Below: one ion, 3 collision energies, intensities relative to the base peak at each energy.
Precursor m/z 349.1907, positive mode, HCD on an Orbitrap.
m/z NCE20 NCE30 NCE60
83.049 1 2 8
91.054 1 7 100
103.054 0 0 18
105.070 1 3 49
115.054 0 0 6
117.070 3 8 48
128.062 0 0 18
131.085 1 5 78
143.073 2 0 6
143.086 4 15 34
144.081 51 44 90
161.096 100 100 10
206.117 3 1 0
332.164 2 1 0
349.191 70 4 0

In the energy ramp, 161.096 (C11H13O+) starts as the base peak and 91.054 (C7H7+) ends as it.
State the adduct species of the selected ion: [M+H]+. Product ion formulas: 161.096 C11H13O+; 144.081 C10H10N+; 143.086 C11H11+; 131.085 C10H11+; 128.062 C10H8+; 117.070 C9H9+; 105.070 C8H9+; 103.054 C8H7+. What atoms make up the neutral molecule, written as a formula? C22H24N2O2. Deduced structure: O=C(NCCc1c[nH]c2ccccc12)C1(c2ccccc2)CCOCC1.
